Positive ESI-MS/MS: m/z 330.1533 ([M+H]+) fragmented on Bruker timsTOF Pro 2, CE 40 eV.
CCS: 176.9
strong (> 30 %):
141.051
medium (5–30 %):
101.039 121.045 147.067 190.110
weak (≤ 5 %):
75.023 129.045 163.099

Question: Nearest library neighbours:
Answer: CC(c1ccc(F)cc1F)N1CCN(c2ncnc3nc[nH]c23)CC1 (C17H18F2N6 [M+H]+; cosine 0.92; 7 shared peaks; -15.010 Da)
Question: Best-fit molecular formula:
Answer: C17H17F2N5
Question: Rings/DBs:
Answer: 11
Question: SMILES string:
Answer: CC(c1ccc(F)cc1F)N1CCN(c2nccnc2C#N)CC1
